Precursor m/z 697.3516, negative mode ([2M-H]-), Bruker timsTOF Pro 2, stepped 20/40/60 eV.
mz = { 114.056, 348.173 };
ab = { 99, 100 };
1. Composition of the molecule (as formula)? C18H24FN3O3
2. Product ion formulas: 348.173 C18H23FN3O3-; 114.056 C5H8NO2-
3. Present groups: carboxylic acid, amide, tertiary amine, aniline nitrogen, benzene ring, piperazine, pyrrolidine
4. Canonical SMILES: O=C(O)C1CCCN1CCC(=O)N1CCN(c2ccc(F)cc2)CC1
